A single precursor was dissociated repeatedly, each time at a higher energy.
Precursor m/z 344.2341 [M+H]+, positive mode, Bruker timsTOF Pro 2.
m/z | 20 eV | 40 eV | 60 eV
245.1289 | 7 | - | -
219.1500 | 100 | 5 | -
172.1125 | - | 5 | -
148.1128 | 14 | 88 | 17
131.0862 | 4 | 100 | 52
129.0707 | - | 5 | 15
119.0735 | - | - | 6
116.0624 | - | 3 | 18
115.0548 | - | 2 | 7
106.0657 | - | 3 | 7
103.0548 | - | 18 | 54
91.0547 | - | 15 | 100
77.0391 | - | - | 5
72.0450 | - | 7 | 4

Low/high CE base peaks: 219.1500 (C13H19N2O+) / 91.0547 (C7H7+).
FRAGMENTS	219.1500 C13H19N2O+, 148.1128 C10H14N+, 131.0862 C10H11+, 129.0707 C10H9+, 116.0624 C9H8+, 103.0548 C8H7+, 91.0547 C7H7+
FORMULA	C20H29N3O2
SMILES	O=C(CCNC(=O)NC1CCCCC1)NCC1(c2ccccc2)CC1
